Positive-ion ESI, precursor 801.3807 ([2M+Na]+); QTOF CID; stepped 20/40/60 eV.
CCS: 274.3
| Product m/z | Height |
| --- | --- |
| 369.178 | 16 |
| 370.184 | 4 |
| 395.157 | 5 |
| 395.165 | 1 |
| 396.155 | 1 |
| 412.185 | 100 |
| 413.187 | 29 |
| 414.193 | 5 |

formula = C20H27N3O5
groups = amide, imide, urea, benzene ring
smiles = C(Oc1cccc(C(=O)NC2CCC(C(=O)NC(N)=O)CC2)c1)C1CCCO1
